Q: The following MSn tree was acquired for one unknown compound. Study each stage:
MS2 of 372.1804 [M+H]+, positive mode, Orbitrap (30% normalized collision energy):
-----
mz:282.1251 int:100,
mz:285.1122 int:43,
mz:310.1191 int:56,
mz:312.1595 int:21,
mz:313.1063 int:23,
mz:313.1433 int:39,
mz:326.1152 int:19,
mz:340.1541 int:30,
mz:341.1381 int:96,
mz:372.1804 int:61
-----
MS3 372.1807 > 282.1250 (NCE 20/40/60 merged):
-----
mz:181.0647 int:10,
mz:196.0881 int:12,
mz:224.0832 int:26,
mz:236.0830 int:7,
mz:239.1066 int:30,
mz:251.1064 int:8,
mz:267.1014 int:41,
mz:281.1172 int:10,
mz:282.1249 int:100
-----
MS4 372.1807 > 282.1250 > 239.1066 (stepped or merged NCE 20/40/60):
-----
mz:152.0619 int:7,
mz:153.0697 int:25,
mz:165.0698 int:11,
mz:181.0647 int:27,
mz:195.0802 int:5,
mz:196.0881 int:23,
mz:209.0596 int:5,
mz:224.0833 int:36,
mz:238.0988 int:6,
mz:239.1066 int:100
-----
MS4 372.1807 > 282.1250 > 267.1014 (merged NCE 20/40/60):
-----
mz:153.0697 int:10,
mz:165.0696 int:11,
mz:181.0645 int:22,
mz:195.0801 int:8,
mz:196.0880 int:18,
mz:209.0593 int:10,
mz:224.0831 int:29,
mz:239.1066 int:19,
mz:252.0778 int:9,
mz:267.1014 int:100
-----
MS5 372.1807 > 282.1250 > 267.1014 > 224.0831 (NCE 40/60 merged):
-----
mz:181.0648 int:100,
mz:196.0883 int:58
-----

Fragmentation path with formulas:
C21H26NO5+ -(C3H8NO2)-> C18H18O3+ -(C2H3O)-> C16H15O2+
C21H26NO5+ -(C3H8NO2)-> C18H18O3+ -(CH3)-> C17H15O3+ -(C2H3O)-> C15H12O2+
Question: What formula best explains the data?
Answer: C21H25NO5
Question: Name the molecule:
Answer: Demecolcine
Question: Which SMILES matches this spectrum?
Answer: c1c2c(c(OC)c(OC)c1OC)-c1ccc(OC)c(=O)cc1C(NC)CC2
